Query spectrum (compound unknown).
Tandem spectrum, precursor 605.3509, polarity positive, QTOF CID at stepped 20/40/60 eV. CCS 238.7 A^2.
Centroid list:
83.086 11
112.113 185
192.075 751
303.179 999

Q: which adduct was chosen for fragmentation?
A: [2M+H]+
Q: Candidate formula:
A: C14H21F3N4
Q: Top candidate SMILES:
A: FC(F)(F)C1CCCn2c(CNC3CCCCC3)nnc21
